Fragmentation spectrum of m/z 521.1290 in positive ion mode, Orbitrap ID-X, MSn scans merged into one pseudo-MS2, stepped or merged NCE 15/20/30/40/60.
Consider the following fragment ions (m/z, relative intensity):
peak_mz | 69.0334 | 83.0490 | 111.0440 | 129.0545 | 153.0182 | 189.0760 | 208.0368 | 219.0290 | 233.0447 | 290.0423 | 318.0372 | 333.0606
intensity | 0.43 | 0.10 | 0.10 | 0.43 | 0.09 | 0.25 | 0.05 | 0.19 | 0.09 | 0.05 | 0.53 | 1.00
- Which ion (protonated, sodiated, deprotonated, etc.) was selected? [M+H]+
- Deduce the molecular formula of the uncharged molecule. C24H24O13
- What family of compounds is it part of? Phenylpropanoids and polyketides > Flavonoids > Flavonoid glycosides
- Connectivity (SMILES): COc1c(O)cc(-c2oc3cc(O)cc(O)c3c(=O)c2OC2OC(C)C(OC(C)=O)C(O)C2O)cc1O
